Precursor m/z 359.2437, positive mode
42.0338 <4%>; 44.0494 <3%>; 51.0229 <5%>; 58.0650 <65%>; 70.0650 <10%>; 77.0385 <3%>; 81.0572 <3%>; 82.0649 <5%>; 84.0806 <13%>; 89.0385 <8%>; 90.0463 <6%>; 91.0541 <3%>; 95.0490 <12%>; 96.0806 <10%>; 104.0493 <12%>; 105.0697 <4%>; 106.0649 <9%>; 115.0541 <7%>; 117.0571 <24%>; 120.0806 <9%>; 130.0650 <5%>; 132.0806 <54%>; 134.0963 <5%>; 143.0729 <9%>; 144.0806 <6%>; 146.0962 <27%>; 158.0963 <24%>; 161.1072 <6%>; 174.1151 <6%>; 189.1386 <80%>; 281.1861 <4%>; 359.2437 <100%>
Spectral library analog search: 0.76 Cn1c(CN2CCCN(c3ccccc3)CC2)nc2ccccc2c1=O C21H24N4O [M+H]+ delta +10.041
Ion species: [M+H]+
Possible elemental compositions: C10H28F2N10O2 (-0.1 ppm), C17H34ClF3N2 (+0.5 ppm), C20H30N4O2 (-1.3 ppm), C12H32ClFN8O (-2.1 ppm); 13 CHNOPSFCl formulas within 5 ppm
What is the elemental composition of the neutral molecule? C20H30N4O2
Precursor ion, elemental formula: C20H31N4O2+
Assigned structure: CC(=O)NC1CCCN(C(=O)CN2CCCN(c3ccccc3)CC2)C1
Instrument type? Orbitrap ID-X, MSn scans merged into one pseudo-MS2
Collision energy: NCE 20/40/45/60 merged
